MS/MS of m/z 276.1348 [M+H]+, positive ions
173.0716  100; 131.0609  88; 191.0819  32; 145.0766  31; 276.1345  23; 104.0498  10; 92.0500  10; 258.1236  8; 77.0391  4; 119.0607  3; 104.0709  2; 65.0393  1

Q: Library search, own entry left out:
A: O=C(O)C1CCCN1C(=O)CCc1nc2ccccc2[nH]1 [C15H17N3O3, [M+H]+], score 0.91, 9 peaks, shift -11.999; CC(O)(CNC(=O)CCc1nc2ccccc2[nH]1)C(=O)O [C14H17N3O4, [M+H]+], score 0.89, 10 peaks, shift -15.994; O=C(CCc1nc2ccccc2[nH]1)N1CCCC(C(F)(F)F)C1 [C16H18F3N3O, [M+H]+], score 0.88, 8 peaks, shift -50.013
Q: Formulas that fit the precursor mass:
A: C14H17N3O3 (+1.9 ppm), C11H21ClF3NO (+4.2 ppm), C10H21F3NO2P (+4.8 ppm), C14H17F4N (-8.0 ppm); 16 CHNOPSFCl formulas within 10 ppm
Q: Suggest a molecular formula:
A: C14H17N3O3
Q: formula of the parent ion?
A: C14H18N3O3+
Q: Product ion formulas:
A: 258.1236 C14H16N3O2+; 173.0716 C10H9N2O+; 145.0766 C9H9N2+; 131.0609 C8H7N2+; 119.0607 C7H7N2+; 92.0500 C6H6N+; 77.0391 C6H5+
Q: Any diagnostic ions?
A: 77.0391 = phenyl
Q: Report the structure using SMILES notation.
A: CC(C(=O)O)N(C)C(=O)CCc1nc2ccccc2[nH]1
Q: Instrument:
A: Bruker timsTOF Pro 2
Q: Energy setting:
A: stepped 20/40/60 eV
Q: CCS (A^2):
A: 162.6
